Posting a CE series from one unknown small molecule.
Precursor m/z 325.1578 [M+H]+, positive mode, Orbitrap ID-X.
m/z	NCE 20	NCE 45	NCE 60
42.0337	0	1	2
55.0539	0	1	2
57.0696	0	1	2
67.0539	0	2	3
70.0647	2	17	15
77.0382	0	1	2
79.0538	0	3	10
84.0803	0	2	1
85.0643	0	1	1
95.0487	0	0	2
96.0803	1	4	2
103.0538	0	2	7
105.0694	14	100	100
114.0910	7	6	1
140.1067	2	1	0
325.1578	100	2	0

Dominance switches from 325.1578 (C16H25N2O3S+) to 105.0694 (C8H9+) across the collision energy range.
Q: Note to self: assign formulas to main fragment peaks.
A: 105.0694 C8H9+; 79.0538 C6H7+; 70.0647 C4H8N+
Q: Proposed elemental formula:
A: C16H24N2O3S
Q: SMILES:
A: c1cccc(CCS(=O)(=O)NC2CN(C3CCOCC3)C2)c1
